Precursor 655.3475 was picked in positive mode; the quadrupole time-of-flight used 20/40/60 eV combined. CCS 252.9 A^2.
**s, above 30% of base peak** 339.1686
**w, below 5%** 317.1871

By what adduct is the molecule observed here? [2M+Na]+
Composition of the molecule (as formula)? C18H24N2O3
What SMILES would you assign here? CC1CC1CNC(=O)N1CCC(c2ccccc2C(=O)O)CC1
